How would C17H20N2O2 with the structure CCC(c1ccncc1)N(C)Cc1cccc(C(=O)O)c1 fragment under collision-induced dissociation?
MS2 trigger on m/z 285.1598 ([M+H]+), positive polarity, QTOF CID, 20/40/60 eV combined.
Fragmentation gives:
(77.039, 10%)
(91.055, 5%)
(92.050, 42%)
(118.066, 10%)
(120.081, 100%)
(135.044, 60%)
(166.087, 10%)
(285.160, 16%)
CCS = 171.1
